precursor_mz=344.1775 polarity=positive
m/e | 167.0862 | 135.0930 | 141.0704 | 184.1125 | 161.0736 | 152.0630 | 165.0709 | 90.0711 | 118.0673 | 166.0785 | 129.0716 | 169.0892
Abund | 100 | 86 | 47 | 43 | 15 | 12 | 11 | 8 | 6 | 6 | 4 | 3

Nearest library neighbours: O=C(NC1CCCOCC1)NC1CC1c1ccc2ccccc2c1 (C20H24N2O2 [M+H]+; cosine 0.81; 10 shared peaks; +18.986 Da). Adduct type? [M+H]+. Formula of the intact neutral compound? C19H22FN3O2. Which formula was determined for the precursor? C19H23FN3O2+. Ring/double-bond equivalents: 10. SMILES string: CC(NC(=O)NC1CC1c1ccc2ccccc2c1)C(=O)NCCF. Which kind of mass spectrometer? Bruker timsTOF Pro 2. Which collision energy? 40 eV. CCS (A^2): 260.4.
